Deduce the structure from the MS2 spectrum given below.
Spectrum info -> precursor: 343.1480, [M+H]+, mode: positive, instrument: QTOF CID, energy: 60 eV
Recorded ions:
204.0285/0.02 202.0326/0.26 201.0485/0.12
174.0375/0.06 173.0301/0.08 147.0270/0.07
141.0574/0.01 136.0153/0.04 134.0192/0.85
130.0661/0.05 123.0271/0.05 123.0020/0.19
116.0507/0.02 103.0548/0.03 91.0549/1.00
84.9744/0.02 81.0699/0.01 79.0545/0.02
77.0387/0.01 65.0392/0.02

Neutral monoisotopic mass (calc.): 342.1402
Determine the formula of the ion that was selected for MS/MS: C19H23N2O2S+
Assign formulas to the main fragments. 202.0326 C11H8NOS+; 201.0485 C11H9N2S+; 173.0301 C10H7NS+; 123.0020 C5H3N2S+; 91.0549 C7H7+
Which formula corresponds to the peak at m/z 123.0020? C5H3N2S+
Which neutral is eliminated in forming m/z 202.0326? C8H15NO
Diagnostic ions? 91.0549 = benzyl/tropylium
Formula: C19H22N2O2S
Unsaturation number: 10
Structural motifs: amide; benzene ring; morpholine; thiazole
Report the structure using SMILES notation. O=C(c1csc(Cc2ccccc2)n1)N1CCOC2CCCCC21
